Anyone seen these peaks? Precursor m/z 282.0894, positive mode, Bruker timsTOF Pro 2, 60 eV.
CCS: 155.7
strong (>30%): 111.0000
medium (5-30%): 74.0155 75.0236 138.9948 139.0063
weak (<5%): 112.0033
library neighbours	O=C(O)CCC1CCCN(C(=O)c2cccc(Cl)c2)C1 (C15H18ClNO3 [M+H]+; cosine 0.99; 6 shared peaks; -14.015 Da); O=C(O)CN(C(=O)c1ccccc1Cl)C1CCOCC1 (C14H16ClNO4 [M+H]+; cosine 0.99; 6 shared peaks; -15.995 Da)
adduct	[M+H]+
candidate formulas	C14H16ClNO3 (+0.9 ppm), C12H18ClF2NS (+1.7 ppm), C10H17FNO5P (-2.5 ppm), C9H17Cl2N5O (+3.9 ppm); 31 CHNOPSFCl formulas within 10 ppm
formula	C14H16ClNO3
fragments	138.9948 C7H4ClO+; 111.0000 C6H4Cl+; 75.0236 C6H3+
smiles	c1ccc(Cl)c(C(=O)N(CC(C)C(=O)O)C2CC2)c1
